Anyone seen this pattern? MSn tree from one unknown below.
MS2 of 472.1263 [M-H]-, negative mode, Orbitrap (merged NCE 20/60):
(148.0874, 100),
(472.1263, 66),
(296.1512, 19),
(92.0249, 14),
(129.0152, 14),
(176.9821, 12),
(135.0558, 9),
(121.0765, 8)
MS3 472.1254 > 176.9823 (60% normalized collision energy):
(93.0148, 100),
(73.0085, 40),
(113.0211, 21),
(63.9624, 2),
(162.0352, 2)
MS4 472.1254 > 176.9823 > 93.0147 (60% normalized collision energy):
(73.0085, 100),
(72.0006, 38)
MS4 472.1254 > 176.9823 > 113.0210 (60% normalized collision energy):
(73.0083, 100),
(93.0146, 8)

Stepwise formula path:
C22H20F2N5O3S- -(C16H17N5O)-> C6H3F2O2S- -(FHO2S)-> C6H2F-
C22H20F2N5O3S- -(C16H17N5O)-> C6H3F2O2S- -(O2S)-> C6H3F2-
Formula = C22H21F2N5O3S
Smiles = Nc1nccc(C2CCCN(C(=O)c3cccc(NS(=O)(=O)c4ccc(F)c(F)c4)c3)C2)n1
